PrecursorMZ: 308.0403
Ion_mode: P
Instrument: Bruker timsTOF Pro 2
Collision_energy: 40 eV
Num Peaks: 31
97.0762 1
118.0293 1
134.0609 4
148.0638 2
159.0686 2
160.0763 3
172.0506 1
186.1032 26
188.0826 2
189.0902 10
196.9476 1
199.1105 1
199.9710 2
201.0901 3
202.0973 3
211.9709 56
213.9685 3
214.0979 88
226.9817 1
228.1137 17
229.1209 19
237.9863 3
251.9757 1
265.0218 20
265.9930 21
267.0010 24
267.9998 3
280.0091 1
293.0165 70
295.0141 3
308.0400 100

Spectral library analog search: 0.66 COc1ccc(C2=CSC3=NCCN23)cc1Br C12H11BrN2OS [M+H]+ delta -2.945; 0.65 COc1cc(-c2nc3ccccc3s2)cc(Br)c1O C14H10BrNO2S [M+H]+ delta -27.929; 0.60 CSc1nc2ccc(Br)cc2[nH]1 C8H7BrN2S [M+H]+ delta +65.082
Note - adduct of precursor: [M+H]+
What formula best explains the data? C13H14BrN3O
Precursor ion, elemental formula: C13H15BrN3O+
DBE: 8
Report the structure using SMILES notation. COc1ccc(-c2nnc3n2CCCC3)cc1Br
Proper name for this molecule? 3-(3-bromo-4-methoxyphenyl)-5H,6H,7H,8H-[1,2,4]triazolo[4,3-a]pyridine
